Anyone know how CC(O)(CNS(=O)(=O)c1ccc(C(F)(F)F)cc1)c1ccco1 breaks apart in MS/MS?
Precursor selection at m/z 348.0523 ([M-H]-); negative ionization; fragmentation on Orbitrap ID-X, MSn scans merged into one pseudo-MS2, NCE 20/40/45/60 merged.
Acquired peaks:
ProductMz,Relative intensity,ion
64.970,0.08,HO2S-
68.996,0.20,CF3-
73.008,0.14,C6H-
121.010,0.11,
145.027,0.94,C7H4F3-
160.038,0.65,
161.022,1.00,
208.989,0.28,C7H4F3O2S-
216.064,0.12,
224.000,0.52,C7H5F3NO2S-
280.026,0.55,C10H9F3NO3S-
348.051,0.29,C14H13F3NO4S-
